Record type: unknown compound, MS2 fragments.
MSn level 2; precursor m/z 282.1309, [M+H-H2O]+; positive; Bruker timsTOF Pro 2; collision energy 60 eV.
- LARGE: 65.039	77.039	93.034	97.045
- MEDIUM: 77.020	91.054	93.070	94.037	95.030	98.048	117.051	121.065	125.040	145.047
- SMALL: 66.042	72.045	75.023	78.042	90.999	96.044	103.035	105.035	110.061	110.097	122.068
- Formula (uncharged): C15H19F2NO3
- Substructure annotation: carboxylic acid, amide
- Best-matching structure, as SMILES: O=C(O)C1C2CCC(C2)C1NC(=O)C1C2CCC(F)(F)C21
